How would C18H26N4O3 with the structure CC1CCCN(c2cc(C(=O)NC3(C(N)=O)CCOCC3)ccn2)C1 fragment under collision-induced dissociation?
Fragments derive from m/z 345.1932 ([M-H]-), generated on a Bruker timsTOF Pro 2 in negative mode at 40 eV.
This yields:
| m/z | rel. int. | ion |
|---|---|---|
| 169.060 | 19 |  |
| 169.065 | 20 |  |
| 175.124 | 100 | C11H15N2- |
| 270.162 | 13 | C16H20N3O- |
| 270.171 | 3 |  |
| 302.188 | 12 | C17H24N3O2- |
| 327.183 | 20 | C18H23N4O2- |
| 345.193 | 27 | C18H25N4O3- |
